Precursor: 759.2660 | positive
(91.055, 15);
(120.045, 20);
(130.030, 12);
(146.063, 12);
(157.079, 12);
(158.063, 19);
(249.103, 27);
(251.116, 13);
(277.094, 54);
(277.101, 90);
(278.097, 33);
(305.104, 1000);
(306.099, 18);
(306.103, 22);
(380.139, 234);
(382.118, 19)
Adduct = [2M+H]+
Formula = C19H17N5O4
Fragments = 305.104 C17H13N4O2+
Groups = carboxylic acid; amide; benzene ring
Smiles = n1(Cc2ccccc2)cc(C(=O)Nc2ccc(C(=O)NCC(=O)O)cc2)nn1
Instrument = Bruker timsTOF Pro 2
Collision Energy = stepped 20/40/60 eV
Ccs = 291.1
